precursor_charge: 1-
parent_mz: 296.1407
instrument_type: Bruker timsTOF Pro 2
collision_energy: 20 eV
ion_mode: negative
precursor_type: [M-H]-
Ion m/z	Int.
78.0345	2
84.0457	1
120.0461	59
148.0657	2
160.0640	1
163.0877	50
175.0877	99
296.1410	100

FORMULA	C17H19N3O2
SMILES	CC(NC(=O)CCNC(=O)c1ccccc1)c1ccncc1
